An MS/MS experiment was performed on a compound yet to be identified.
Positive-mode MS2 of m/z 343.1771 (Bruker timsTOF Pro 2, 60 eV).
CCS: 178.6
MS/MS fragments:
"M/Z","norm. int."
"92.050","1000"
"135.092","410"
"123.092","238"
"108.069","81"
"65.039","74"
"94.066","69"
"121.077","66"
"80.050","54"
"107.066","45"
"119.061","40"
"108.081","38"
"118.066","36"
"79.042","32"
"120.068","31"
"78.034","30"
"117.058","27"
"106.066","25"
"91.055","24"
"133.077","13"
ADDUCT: [M+H]+
NEUTRAL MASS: 342.1692
PRECURSOR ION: C18H23N4O3+
FRAGMENTS: 135.092 C8H11N2+; 123.092 C7H11N2+; 108.069 C6H8N2+; 92.050 C6H6N+; 65.039 C5H5+
FORMULA: C18H22N4O3
RDBE: 10
GROUPS: aniline nitrogen, urea, benzene ring, pyridine
SMILES: N(C)(C)c1ncccc1CNC(=O)NCC1COc2ccccc2O1
